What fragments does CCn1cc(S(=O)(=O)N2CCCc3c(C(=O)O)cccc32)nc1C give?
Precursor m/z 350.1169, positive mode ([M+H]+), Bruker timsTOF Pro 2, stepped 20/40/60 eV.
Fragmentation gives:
111.092 8 <C6H11N2+>, 117.058 5 <C8H7N+>, 130.066 8 <C9H8N+>, 131.073 16 <C9H9N+>, 132.081 32 <C9H10N+>, 137.072 2, 144.045 3 <C9H6NO+>, 158.060 3 <C10H8NO+>, 159.068 5 <C10H9NO+>, 160.077 9 <C10H10NO+>, 174.056 2 <C10H8NO2+>, 176.071 46 <C10H10NO2+>, 177.079 100 <C10H11NO2+>, 268.145 3, 332.106 32 <C16H18N3O3S+>, 350.116 35 <C16H20N3O4S+>
